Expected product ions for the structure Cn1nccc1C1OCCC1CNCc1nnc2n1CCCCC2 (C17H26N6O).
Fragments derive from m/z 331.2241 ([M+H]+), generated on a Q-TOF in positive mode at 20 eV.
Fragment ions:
over 30% at m/z 179.1298, 331.2247.
5 to 30% at m/z 138.1032.
up to 5% at m/z 150.1033, 167.1298.
CCS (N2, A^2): 177.6
